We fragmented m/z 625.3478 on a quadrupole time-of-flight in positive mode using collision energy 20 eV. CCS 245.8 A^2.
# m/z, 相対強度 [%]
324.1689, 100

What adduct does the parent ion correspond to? [2M+Na]+
Monoisotopic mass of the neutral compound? 301.1790
Empirical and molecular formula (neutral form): C17H23N3O2
